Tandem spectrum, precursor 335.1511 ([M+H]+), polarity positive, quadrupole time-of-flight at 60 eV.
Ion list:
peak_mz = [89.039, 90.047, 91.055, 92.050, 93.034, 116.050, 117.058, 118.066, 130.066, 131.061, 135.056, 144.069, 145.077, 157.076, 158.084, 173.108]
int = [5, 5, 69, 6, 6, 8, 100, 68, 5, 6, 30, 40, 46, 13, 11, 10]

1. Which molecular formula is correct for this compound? C19H18N4O2
2. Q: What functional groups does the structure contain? lactam, benzene ring, pyridine
3. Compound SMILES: O=C1CC(Nc2nc3ccccc3o2)C(c2cccnc2)N1C1CC1
